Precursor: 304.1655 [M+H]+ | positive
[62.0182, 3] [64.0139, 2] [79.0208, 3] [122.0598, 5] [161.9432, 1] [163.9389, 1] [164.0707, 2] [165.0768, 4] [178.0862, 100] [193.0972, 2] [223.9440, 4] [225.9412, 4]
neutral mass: 303.1583
formula: C16H21N3O3
smiles: CC(C)Cc1noc(CN2CC(CO)Oc3ccccc32)n1
instrument: Orbitrap ID-X
collision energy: NCE 20
